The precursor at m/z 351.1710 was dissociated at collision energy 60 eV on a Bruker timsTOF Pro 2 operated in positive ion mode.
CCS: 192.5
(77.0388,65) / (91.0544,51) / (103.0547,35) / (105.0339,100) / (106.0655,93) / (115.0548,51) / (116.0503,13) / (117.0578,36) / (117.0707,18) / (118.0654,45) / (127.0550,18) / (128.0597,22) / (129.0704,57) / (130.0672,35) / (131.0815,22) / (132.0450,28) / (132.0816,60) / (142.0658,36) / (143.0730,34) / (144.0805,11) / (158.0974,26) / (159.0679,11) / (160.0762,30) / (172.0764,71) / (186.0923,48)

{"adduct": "[M+H]+", "formula": "C21H22N2O3", "precursor_ion": "C21H23N2O3+", "fragments": "172.0764 C11H10NO+, 132.0816 C9H10N+, 106.0655 C7H8N+, 105.0339 C7H5O+, 77.0388 C6H5+", "diagnostic_ions": "91.0544 = benzyl/tropylium, 77.0388 = phenyl", "name": "N-[2-(methoxymethyl)phenyl]-4-(5-phenyl-1,3-oxazol-2-yl)butanamide", "smiles": "o1c(-c2ccccc2)cnc1CCCC(=O)Nc1ccccc1COC"}
